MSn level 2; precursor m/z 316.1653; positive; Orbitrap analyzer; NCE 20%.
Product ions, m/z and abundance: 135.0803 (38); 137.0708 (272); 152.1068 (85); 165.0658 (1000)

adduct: [M+H]+
formula: C17H21N3O3
smiles: COc1ccccc1CCNC(=O)C(C)n1nc(C)ccc1=O
